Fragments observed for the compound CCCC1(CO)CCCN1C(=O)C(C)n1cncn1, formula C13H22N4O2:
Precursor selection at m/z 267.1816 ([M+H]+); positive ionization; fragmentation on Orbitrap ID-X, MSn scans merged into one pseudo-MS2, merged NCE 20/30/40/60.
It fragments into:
ABUNDANT (30-100%): 142.1225 [C8H16NO+] / 170.1539 [C10H20NO+] / 198.1488 [C11H20NO2+] / 267.1813 [C13H23N4O2+]
LESS ABUNDANT (5-30%): 41.0386 [C3H5+] / 44.0494 [C2H6N+] / 55.0542 [C4H7+] / 56.0494 [C3H6N+] / 57.0698 [C4H9+] / 58.0650 [C3H8N+] / 67.0541 [C5H7+] / 71.0490 [C4H7O+] / 81.0697 [C6H9+] / 84.0806 [C5H10N+] / 109.1011 [C8H13+] / 124.1119 [C8H14N+] / 126.1275 [C8H16N+] / 127.1117 [C8H15O+] / 152.1433 [C10H18N+] / 249.1709 [C13H21N4O+]
